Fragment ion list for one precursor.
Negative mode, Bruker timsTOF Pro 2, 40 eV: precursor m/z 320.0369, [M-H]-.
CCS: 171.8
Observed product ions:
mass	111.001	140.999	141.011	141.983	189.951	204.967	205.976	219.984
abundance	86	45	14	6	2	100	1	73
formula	C12H16ClNO5S
smiles	CCCC(NS(=O)(=O)c1ccc(OC)c(Cl)c1)C(=O)O
name	2-(3-chloro-4-methoxybenzenesulfonamido)pentanoic acid
